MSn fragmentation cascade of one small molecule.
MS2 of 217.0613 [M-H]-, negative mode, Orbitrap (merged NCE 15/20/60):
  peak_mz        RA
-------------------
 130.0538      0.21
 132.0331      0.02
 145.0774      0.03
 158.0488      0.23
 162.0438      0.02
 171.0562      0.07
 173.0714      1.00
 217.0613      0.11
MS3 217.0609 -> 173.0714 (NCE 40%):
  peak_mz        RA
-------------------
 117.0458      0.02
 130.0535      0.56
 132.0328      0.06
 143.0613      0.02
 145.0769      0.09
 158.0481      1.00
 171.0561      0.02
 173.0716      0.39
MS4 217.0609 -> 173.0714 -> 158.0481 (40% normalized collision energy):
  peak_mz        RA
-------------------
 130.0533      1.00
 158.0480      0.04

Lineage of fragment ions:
C11H9N2O3- -(CO2)-> C10H9N2O- -(CH3)-> C9H6N2O-
1. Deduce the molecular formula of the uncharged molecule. C11H10N2O3
2. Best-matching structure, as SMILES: C(Cc1nc2ccccc2[nH]c1=O)C(=O)O
